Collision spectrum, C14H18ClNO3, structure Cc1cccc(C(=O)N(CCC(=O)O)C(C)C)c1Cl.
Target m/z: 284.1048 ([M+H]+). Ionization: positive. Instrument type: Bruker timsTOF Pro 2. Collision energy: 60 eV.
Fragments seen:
big peaks [> 30 %]: [125.0160]
mid-size peaks [5–30 %]: [89.0391 / 90.0465 / 99.0003 / 153.0107]
